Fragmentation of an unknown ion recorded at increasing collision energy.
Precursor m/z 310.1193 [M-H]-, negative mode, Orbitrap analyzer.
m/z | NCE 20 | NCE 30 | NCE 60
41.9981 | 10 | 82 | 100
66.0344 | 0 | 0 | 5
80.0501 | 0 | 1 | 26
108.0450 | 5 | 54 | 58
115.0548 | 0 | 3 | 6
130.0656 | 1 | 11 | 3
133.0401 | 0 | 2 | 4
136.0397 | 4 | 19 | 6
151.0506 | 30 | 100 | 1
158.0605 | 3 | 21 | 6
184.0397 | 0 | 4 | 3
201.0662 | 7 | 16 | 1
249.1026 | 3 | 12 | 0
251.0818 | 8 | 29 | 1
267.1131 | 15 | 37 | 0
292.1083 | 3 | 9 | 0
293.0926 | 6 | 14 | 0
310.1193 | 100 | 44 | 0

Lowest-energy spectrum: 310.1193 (C17H16N3O3-) on top. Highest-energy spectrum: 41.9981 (CNO-) on top.
Annotated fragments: 293.0926 C17H13N2O3-; 267.1131 C16H15N2O2-; 251.0818 C15H11N2O2-; 249.1026 C16H13N2O-; 201.0662 C11H9N2O2-; 158.0605 C10H8NO-; 151.0506 C7H7N2O2-; 136.0397 C7H6NO2-. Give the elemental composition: C17H17N3O3. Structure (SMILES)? Cc1cc(C(=O)N2Cc3ccccc3CC2C(N)=O)cc(=O)[nH]1.
